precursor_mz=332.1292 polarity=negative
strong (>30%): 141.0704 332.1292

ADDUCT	[M-H]-
NEUTRAL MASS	333.1365
FORMULA	C21H19NO3
PRECURSOR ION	C21H18NO3-
FRAGMENTS	141.0704 C11H9-
SMILES	CCOC(=O)c1ccc(NC(=O)Cc2ccc3ccccc3c2)cc1
INSTRUMENT	Orbitrap ID-X
COLLISION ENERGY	NCE 20%
